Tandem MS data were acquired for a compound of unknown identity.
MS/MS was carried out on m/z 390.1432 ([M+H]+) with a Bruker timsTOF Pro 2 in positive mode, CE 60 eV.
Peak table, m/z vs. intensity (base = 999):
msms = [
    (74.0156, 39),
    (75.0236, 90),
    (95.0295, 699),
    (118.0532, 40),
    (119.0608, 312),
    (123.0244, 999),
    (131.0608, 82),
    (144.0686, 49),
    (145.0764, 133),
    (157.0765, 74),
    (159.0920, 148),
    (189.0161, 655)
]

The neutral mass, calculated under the [M+H]+ assumption, is 390.1432 - 1.0073 = 389.1359 Da.
Accurate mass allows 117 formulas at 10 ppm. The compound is C20H18F3N3O2 (+2.1 ppm, 12 rings plus double bonds).
Which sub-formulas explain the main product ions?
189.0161 C8H4F3O2+, loss of C12H15N3
159.0920 C10H11N2+, loss of C10H8F3NO2
157.0765 C10H9N2+, loss of C10H10F3NO2
145.0764 C9H9N2+, loss of C11H10F3NO2
131.0608 C8H7N2+, loss of C12H12F3NO2
123.0244 C7H4FO+, loss of C13H15F2N3O
119.0608 C7H7N2+, loss of C13H12F3NO2
Suggested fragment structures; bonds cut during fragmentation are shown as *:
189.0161 *C(=O)c1ccccc1OC(F)(F)F
131.0608 *C(*)c1c[nH]c2ncccc12
119.0608 *c1c[nH]c2ncccc12
The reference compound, FC(F)(F)Oc1ccccc1C(=O)N1CCC(c2c[nH]c3ncccc23)CC1, has the formula C20H18F3N3O2.
